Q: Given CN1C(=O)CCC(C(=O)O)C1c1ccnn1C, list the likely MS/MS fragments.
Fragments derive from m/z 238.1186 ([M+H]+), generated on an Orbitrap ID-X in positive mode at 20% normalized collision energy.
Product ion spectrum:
big peaks [>30%]: 189.066 [C10H9N2O2+], 220.108 [C11H14N3O2+], 238.119 [C11H16N3O3+]
mid-size peaks [5-30%]: 83.060 [C4H7N2+], 147.055 [C8H7N2O+], 161.071 [C9H9N2O+], 163.087 [C9H11N2O+], 194.129 [C10H16N3O+]
small peaks [<5%]: 121.076 [C7H9N2+], 156.065 [C7H10NO3+], 192.113 [C10H14N3O+], 207.076 [C10H11N2O3+]
